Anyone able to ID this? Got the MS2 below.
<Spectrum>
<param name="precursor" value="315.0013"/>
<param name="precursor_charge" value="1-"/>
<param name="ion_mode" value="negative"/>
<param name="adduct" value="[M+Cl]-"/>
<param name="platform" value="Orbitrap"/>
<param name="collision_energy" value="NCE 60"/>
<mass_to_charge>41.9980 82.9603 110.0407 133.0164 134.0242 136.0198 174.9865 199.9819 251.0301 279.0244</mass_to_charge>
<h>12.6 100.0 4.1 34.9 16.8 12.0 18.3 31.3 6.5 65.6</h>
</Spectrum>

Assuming [M+Cl]-, what neutral mass results? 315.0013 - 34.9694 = 280.0319 Da.
Of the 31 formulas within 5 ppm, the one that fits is C12H9FN2O3S (+0.4 ppm, RDBE 9).
Consistent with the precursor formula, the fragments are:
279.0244 C12H8FN2O3S-, loss of hydrogen chloride (ClH)
251.0301 C11H8FN2O2S-, loss of CHClO
199.9819 C7H3FNO3S-, loss of C5H6ClN
82.9603 FO2S-, loss of C12H9ClN2O
41.9980 CNO-, loss of C11H9ClFNO2S; cyanate
Substructure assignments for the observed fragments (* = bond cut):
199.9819 *C(=O)Nc1ccc(S(=O)(=O)F)cc1
82.9603 *S(=O)(=O)F
The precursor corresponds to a C12H9FN2O3S species with structure O=C(Nc1ccc(S(=O)(=O)F)cc1)c1ccncc1.
